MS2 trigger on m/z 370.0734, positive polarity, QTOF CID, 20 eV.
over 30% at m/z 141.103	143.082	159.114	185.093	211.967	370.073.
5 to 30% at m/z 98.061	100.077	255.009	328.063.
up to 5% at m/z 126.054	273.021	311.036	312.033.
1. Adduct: [M+H]+
2. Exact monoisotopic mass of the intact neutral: 369.0647
3. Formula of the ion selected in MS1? C16H18Cl2N3O3+
4. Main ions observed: 211.967 C9H4Cl2NO+, 185.093 C8H13N2O3+, 159.114 C7H15N2O2+, 143.082 C6H11N2O2+, 141.103 C7H13N2O+
5. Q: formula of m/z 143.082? C6H11N2O2+
6. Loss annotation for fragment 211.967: C7H14N2O2
7. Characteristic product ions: 100.077 = methylene-morpholinium
8. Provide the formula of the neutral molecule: C16H17Cl2N3O3
9. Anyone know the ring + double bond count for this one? 9
10. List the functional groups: amide, benzene ring, indole, morpholine, aryl chloride
11. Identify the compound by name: N-{[4-(3,5-dichloro-1H-indole-2-carbonyl)morpholin-2-yl]methyl}acetamide
12. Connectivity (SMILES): CC(=O)NCC1CN(C(=O)c2[nH]c3ccc(Cl)cc3c2Cl)CCO1
